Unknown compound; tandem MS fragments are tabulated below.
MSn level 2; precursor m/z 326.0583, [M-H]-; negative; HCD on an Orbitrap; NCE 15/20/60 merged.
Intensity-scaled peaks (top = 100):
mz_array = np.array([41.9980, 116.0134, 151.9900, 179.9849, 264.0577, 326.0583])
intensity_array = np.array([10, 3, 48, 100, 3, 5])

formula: C18H14ClNO3
smiles: O=C1c2ccccc2CCC1C1(O)C(=O)Nc2ccc(Cl)cc21
